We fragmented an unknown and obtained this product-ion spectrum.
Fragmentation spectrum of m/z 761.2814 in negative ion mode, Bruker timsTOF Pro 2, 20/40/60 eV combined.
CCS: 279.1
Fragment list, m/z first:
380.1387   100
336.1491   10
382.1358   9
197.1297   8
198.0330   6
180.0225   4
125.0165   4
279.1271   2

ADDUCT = [2M-H]-
NEUTRAL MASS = 381.1455
PRECURSOR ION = C36H47Cl2N6O8-
FRAGMENTS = 380.1387 C18H23ClN3O4-, 336.1491 C17H23ClN3O2-, 198.0330 C9H9ClNO2-, 197.1297 C10H17N2O2-, 180.0225 C9H7ClNO-
FORMULA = C18H24ClN3O4
RDBE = 8
GROUPS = carboxylic acid; amide; urea; benzene ring; piperidine; aryl chloride
NAME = 2-{N-[(4-chlorophenyl)methyl]-1-[1-(dimethylcarbamoyl)piperidin-4-yl]formamido}acetic acid
SMILES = CN(C)C(=O)N1CCC(C(=O)N(CC(=O)O)Cc2ccc(Cl)cc2)CC1
